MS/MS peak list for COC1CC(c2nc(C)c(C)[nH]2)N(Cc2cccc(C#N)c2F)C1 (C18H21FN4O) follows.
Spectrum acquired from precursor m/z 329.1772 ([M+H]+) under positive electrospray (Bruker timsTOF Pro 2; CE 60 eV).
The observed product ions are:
mz,intensity,formula
97.077,16,C5H9N2+
107.030,16,C7H4F+
123.092,3,C7H11N2+
134.040,100,C8H5FN+
135.093,5,
147.093,8,
201.083,4,C12H10FN2+
Collision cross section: 172.4
